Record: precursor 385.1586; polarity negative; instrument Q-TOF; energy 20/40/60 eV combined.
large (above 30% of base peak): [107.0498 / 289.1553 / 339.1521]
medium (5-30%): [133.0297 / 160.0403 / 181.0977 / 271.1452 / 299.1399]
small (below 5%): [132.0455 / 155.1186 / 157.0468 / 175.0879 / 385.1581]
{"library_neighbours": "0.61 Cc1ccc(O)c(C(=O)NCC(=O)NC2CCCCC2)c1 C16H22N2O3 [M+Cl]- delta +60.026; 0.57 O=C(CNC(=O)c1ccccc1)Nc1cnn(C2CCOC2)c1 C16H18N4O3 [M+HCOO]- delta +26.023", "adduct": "[M+HCOO]-", "candidate_formulas": "C12H28N4O3S2 (+0.3 ppm), C10H22F2N8OS (-0.4 ppm), C17H22F2N2O3 (+1.6 ppm), C15H27F2O4P (-3.2 ppm); 45 CHNOPSFCl formulas within 10 ppm", "formula": "C17H22F2N2O3", "fragments": "339.1521 C17H21F2N2O3-, 289.1553 C16H21N2O3-, 271.1452 C16H19N2O2-, 133.0297 C8H5O2-, 107.0498 C7H7O-", "groups": "amide; benzene ring", "smiles": "O=C(Cc1ccccc1OC(F)F)NCCNC(=O)C1CCCC1"}
